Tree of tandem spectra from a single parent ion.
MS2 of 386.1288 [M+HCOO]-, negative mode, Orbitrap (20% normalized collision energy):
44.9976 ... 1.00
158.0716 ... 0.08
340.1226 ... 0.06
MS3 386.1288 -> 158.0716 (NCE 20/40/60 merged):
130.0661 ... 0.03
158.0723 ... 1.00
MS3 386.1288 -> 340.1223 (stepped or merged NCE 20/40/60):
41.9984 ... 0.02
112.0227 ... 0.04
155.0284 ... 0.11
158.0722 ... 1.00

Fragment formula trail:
C18H20N5O3S- -(CH2O2)-> C17H18N5OS-
- Formula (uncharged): C17H19N5OS
- Suggested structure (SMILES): Cc1cc(-c2cccnc2)nn1CCNC(=O)NCc1cccs1
